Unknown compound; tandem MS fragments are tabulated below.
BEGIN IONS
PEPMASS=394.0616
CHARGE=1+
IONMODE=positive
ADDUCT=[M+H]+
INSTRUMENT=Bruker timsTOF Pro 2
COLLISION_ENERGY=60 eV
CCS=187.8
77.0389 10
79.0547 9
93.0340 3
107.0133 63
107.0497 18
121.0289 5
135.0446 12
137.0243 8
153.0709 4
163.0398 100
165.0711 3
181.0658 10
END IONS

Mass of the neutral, [M+H]+ basis: 394.0616 - 1.0073 = 393.0543 Da
Mass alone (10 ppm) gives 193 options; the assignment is C19H17Cl2NO4, error +2.2 ppm, RDBE 11.
Fragment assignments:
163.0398 C9H7O3+, loss of C10H11Cl2NO
137.0243 C7H5O3+, loss of C12H13Cl2NO
135.0446 C8H7O2+, loss of C11H11Cl2NO2
121.0289 C7H5O2+, loss of C12H13Cl2NO2
107.0497 C7H7O+, loss of C12H11Cl2NO3
107.0133 C6H3O2+, loss of C13H15Cl2NO2
79.0547 C6H7+, loss of C13H11Cl2NO4
77.0389 C6H5+, loss of C13H13Cl2NO4; phenyl
Likely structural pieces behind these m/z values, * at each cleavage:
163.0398 *C(=O)c1cccc2c1OCCO2
135.0446 *c1cccc2c1OCCO2
Record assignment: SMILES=O1CCN(C(=O)c2cccc3c2OCCO3)CC1c1ccc(Cl)c(Cl)c1; formula=C19H17Cl2NO4
Some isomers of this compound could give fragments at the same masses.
